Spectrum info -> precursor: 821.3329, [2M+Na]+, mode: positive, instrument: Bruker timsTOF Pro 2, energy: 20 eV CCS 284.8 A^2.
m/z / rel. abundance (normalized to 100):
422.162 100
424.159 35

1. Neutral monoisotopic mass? 399.1714
2. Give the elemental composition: C22H26ClN3O2
3. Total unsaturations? 11
